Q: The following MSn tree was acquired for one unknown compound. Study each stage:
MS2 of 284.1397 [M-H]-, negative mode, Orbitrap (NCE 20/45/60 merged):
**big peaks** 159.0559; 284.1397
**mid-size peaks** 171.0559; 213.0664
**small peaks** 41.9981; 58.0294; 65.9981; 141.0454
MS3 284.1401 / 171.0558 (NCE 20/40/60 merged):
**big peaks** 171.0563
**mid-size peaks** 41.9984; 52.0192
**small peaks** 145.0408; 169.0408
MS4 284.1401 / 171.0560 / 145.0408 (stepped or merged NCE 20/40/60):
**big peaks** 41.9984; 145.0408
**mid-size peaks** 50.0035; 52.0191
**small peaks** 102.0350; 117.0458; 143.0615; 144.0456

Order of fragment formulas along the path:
C16H18N3O2-, minus C6H11NO gives C10H7N2O-, minus C2H2 gives C8H5N2O-
formula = C16H19N3O2
smiles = CC1CC1NC(=O)CCCc1nc2ccccc2c(=O)[nH]1
